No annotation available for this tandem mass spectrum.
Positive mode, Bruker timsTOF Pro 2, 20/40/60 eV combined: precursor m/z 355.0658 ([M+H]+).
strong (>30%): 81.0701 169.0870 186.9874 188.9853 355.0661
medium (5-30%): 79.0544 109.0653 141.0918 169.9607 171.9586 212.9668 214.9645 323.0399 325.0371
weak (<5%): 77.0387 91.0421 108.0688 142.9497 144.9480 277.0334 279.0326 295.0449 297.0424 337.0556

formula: C15H19BrN2O3
smiles: COC(=O)C1CCCC(C(=O)Nc2ccc(Br)c(C)n2)C1
